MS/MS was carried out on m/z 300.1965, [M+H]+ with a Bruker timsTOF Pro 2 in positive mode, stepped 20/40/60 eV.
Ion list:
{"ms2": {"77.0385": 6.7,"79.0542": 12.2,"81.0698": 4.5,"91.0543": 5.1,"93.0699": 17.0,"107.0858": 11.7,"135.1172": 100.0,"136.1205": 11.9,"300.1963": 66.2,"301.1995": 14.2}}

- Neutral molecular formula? C19H25NO2
- List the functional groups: amide; methoxy; benzene ring
- Tentative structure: O=C(Cc1ccccc1OC)NC12CC3CC(CC(C3)C1)C2
